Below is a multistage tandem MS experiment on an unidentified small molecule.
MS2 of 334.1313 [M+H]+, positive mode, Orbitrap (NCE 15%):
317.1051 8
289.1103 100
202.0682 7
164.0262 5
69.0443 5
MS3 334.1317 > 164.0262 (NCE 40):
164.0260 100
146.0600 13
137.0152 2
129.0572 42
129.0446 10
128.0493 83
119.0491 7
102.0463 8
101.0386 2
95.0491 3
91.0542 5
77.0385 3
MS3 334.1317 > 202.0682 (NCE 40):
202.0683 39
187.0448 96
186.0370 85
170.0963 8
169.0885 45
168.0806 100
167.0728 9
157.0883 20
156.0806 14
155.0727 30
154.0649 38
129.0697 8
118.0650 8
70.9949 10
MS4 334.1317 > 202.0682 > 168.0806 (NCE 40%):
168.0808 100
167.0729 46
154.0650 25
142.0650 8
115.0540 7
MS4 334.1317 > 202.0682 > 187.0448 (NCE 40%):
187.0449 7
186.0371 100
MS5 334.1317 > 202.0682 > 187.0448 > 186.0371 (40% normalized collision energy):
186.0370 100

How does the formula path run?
C17H21ClN3O2+ -(C8H14N2O2)-> C9H7ClN+
Formula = C17H20ClN3O2
Smiles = NC(=O)C1(NC(=O)Cn2ccc3ccc(Cl)cc32)CCCCC1
